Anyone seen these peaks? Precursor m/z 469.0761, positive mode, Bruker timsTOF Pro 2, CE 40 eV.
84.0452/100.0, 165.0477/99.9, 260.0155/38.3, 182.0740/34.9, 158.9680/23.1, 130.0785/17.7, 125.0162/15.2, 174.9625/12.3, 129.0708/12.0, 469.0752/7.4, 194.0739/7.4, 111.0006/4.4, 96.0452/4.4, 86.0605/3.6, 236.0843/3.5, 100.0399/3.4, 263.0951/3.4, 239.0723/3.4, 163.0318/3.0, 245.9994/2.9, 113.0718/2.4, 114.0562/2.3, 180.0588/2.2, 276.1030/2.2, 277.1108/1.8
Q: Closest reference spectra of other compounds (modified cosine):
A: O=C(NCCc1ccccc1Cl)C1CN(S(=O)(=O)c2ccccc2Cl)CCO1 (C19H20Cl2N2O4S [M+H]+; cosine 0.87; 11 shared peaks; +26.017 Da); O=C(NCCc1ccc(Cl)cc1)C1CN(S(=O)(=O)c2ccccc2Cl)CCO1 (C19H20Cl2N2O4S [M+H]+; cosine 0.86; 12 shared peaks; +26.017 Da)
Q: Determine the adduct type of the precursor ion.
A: [M+H]+
Q: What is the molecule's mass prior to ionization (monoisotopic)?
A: 468.0677
Q: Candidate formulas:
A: C18H25ClO8S2 (+1.9 ppm), C21H22Cl2N2O4S (+2.3 ppm), C22H17N2O8P (-7.3 ppm), C14H13FN10O6S (-7.7 ppm); 464 CHNOPSFCl formulas within 10 ppm
Q: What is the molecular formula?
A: C21H22Cl2N2O4S
Q: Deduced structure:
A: O=C(C1CN(S(=O)(=O)c2ccccc2Cl)CCO1)N1CC(Cc2ccc(Cl)cc2)C1
